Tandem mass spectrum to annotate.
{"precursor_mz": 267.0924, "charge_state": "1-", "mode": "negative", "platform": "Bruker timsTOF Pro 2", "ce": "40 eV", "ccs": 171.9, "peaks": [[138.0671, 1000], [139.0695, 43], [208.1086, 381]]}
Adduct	[M-H]-
Formula	C11H16N4O2S
Smiles	CC(C)C(=O)N1CCCC1C(=O)Nc1nncs1
Name	1-(2-methylpropanoyl)-N-(1,3,4-thiadiazol-2-yl)pyrrolidine-2-carboxamide
